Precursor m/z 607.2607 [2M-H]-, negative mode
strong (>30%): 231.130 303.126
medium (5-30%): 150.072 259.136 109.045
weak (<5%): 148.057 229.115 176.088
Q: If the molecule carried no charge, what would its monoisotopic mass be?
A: 304.1336
Q: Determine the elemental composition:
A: C15H17FN4O2
Q: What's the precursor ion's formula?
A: C30H33F2N8O4-
Q: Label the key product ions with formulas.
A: 303.126 C15H16FN4O2-, 259.136 C14H16FN4-, 150.072 C9H9FN-, 109.045 C7H6F-
Q: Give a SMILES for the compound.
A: O=C(O)C(c1ccc(F)cc1)N1CCCC(n2ccnn2)C1
Q: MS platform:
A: Bruker timsTOF Pro 2
Q: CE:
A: stepped 20/40/60 eV
Q: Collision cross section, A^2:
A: 254.4
